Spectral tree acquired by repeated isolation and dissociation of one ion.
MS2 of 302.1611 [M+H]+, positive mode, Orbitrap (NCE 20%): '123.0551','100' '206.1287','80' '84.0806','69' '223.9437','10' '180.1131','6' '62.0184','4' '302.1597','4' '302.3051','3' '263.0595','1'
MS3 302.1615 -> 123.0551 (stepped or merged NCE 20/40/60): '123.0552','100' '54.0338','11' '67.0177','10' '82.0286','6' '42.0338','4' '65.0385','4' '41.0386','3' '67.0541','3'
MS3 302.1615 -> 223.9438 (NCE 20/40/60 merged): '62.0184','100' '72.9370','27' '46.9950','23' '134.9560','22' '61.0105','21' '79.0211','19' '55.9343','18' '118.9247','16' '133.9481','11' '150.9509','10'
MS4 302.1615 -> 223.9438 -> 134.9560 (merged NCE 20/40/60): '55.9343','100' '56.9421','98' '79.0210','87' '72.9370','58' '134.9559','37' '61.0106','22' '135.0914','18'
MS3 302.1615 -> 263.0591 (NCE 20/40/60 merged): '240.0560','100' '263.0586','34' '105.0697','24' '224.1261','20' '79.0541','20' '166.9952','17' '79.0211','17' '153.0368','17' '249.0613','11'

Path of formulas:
C15H20N5O2+ -(C9H13N3O)-> C6H7N2O+
1. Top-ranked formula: C15H19N5O2
2. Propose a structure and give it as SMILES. n1[nH]c(C)c(C(=O)N2CCCC(Oc3cnccn3)C2)c1C
